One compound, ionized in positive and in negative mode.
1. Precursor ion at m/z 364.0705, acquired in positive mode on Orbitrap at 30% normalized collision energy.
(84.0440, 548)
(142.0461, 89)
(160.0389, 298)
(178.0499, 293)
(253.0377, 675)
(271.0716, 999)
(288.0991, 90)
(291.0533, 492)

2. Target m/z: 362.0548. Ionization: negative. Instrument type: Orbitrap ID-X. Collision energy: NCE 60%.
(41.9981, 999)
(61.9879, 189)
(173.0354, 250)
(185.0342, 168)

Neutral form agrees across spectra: 363.0632 from 364.0705 as [M+H]+, 363.0621 from 362.0548 as [M-H]-.
- Which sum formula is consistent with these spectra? C16H14ClN3O5
- Peak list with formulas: from the [M-H]- precursor, 173.0354 C9H5N2O2-, 41.9981 CNO-
- Exam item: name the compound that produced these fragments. TNF-alpha-IN-1
- Suggested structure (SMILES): O=C(CCl)NCc1cccc2c1C(=O)N(C1CCC(=O)NC1=O)C2=O
